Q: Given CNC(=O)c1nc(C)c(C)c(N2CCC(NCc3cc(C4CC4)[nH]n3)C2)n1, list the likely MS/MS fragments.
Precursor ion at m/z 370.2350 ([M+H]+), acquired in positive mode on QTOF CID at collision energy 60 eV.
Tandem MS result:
77.0387:34 91.0543:17 93.0445:11 105.0454:12 121.0764:49 122.0743:14 134.0725:18 146.0718:18 148.0858:18 157.0764:17 163.0985:100 174.1031:30 175.1005:13 187.0987:14 191.1295:18 205.1090:14
